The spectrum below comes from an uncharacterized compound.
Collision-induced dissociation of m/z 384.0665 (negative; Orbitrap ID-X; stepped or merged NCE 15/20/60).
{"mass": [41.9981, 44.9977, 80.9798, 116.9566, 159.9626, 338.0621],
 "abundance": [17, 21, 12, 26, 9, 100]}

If [M+HCOO]- is correct, the neutral compound is 384.0665 - 44.9982 = 339.0683 Da.
Tolerance 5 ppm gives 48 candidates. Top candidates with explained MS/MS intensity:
C11H19Cl2N5OS -1.3 ppm, 100%
C14H20ClF2NS2 -3.2 ppm, 100%
C16H18ClNO3S -3.8 ppm, 100%
No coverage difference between C16H18ClNO3S and C11H19Cl2N5OS was observed; formula = C16H18ClNO3S (-3.8 ppm, RDBE 8).
Fragment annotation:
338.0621 C16H17ClNO3S-, loss of formic acid from the adduct (CH2O2)
159.9626 C5H3ClNOS-, loss of C12H16O4
116.9566 C4H2ClS-, loss of C13H17NO5
80.9798 C4HS-, loss of C13H18ClNO5
41.9981 CNO-, loss of C16H19ClO4S; cyanate
Fragment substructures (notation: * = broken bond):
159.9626 *NC(=O)c1ccc(Cl)s1
116.9566 *c1ccc(Cl)s1
80.9798 *c1ccc(*)s1
Formula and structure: C16H18ClNO3S; Clc1ccc(C(=O)NCC(OCCO)c2ccc(C)cc2)s1
